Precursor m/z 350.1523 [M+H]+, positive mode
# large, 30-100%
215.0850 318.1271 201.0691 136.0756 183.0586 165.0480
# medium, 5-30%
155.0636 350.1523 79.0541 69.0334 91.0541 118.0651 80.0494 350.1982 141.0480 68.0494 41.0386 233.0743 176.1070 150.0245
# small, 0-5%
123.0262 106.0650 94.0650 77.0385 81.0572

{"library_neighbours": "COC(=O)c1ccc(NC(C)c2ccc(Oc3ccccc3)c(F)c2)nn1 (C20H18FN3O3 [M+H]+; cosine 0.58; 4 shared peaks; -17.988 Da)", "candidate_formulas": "C12H23F4N3O2S (+0.9 ppm), C10H26ClFN5O3P (+1.3 ppm), C17H23N3O3S (-2.8 ppm), C13H25ClN5O2P (+4.5 ppm); 33 CHNOPSFCl formulas within 5 ppm", "formula": "C17H23N3O3S", "fragments": "318.1271 C16H20N3O2S+, 215.0850 C9H15N2O2S+, 201.0691 C8H13N2O2S+", "neutral_losses": "CH4O (methanol) to 318.1271", "rdbe": "8", "smiles": "COC(=O)c1nc(NC(=O)CCCn2cccc2)sc1CC(C)C", "instrument": "Orbitrap ID-X, MSn scans merged into one pseudo-MS2", "collision_energy": "NCE 20/30/40/60 merged"}
